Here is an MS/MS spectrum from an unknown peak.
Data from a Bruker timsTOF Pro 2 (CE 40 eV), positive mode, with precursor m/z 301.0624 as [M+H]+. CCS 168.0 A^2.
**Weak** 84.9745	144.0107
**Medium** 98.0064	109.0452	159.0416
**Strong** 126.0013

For [M+H]+ the neutral molecule weighs 301.0624 - 1.0073 = 300.0551.
Mass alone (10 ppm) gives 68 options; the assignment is C13H11F3N2OS, error +2.3 ppm, RDBE 8.
Annotated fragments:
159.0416 C8H6F3+, loss of C5H6N2OS
126.0013 C5H4NOS+, loss of C8H8F3N
98.0064 C4H4NS+, loss of C9H8F3NO
Interpreted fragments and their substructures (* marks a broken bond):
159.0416 *C(c1ccccc1)C(F)(F)F
126.0013 *C(=O)c1csc(C)n1
98.0064 *c1csc(C)n1
Answer: C13H11F3N2OS, Cc1nc(C(=O)NC(c2ccccc2)C(F)(F)F)cs1
